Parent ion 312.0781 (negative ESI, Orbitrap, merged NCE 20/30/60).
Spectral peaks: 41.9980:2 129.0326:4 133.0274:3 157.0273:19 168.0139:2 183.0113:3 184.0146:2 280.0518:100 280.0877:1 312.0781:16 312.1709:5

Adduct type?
[M-H]-
Which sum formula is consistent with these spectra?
C16H12FN3O3
Exercise: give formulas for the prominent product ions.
280.0518 C15H7FN3O2-, 157.0273 C8H3N3O-, 129.0326 C7H3N3-
Any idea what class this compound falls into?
Benzene and substituted derivatives / Benzophenones
Elucidated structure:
COC(=O)Nc1nc2ccc(C(=O)c3ccc(F)cc3)cc2[nH]1
Exam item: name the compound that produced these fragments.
Flubendazole
